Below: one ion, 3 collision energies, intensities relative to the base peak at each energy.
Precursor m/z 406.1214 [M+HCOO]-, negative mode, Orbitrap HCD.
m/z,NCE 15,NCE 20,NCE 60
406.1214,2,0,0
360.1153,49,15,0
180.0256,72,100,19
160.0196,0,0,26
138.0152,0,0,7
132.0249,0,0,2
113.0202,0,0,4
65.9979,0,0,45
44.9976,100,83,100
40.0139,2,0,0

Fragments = 360.1153 C18H16F2N3O3-, 65.9979 C3NO-
Formula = C18H17F2N3O3
Smiles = Cc1noc(C)c1CCC(=O)NCc1cc(-c2ccc(F)cc2F)on1
